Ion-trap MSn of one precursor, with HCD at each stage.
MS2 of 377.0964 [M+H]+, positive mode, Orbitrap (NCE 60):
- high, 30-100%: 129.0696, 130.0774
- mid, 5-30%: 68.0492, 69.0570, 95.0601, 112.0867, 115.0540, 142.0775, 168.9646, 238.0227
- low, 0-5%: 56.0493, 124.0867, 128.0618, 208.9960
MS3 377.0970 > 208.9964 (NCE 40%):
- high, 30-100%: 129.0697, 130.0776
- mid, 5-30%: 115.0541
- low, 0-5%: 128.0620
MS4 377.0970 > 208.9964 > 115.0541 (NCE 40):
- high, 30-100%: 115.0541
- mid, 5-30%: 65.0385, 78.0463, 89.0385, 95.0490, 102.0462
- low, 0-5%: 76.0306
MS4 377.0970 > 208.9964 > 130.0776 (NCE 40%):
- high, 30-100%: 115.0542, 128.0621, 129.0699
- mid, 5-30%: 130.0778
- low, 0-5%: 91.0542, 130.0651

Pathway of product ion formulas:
C17H22BrN4O+ -(C7H12N4O)-> C10H10Br+ -(CH3Br)-> C9H7+
C17H22BrN4O+ -(C7H12N4O)-> C10H10Br+ -(Br)-> C10H10+
Formula: C17H21BrN4O
Smiles: Cc1n[nH]c(C)c1NC(=O)CN1CCCC1c1cccc(Br)c1
